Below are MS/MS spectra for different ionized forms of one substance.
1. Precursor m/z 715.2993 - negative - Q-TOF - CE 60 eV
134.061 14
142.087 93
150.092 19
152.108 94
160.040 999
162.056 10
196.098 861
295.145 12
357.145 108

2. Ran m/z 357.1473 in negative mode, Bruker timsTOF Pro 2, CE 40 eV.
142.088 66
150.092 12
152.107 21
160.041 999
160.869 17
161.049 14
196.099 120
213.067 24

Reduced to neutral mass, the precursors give 358.1533 from 715.2993 as [2M-H]-, 358.1546 from 357.1473 as [M-H]-.
1. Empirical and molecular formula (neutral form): C19H22N2O5
2. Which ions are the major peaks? from the [M-H]- precursor, 196.099 C10H14NO3-; 160.041 C9H6NO2-; 142.088 C7H12NO2-
3. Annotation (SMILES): Cc1ccc2c(c1)C(=O)N(CCC(=O)NC1(C(=O)O)CCCCC1)C2=O
